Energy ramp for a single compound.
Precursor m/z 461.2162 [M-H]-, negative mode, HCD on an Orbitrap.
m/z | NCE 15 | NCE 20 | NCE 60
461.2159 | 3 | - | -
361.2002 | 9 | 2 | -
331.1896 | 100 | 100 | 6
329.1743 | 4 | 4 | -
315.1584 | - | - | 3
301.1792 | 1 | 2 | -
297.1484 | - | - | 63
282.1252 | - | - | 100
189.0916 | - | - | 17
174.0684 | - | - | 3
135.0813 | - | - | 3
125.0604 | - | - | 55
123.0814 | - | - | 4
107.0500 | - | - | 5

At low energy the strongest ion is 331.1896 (C20H27O4-), but at high energy 282.1252 (C18H18O3-) outgrows it.
formula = C25H34O8
name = hydrocortisone hemisuccinate
smiles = C(OC(=O)CCC(=O)O)C(=O)C1(O)CCC2C3CCC4=CC(=O)CCC4(C)C3C(O)CC21C
